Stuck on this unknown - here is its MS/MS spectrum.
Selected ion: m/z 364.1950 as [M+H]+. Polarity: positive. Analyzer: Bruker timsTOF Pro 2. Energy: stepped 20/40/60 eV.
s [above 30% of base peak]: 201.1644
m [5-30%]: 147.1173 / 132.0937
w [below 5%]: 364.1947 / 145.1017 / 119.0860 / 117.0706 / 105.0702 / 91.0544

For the [M+H]+ case the neutral comes to 364.1950 - 1.0073 = 363.1877 Da.
41 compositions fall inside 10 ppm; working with C20H29NO3S (+2.5 ppm; RDBE 7).
Key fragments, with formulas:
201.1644 C15H21+, loss of C5H9NO3S
147.1173 C11H15+, loss of C9H15NO3S
145.1017 C11H13+, loss of C9H17NO3S
132.0937 C10H12+, loss of C10H18NO3S
119.0860 C9H11+, loss of C11H19NO3S
Substructures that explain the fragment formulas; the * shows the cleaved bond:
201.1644 *C1(c2ccc(C(C)(C)C)cc2)CCCC1
147.1173 *c1ccc(C2(*)CCCC2)cc1
145.1017 *c1ccc(C2(*)CCCC2)cc1
132.0937 *c1ccc(C(C)(C)C)cc1
The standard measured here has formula C20H29NO3S and structure CC(C)(C)c1ccc(C2(C(=O)NC3CCS(=O)(=O)C3)CCCC2)cc1.
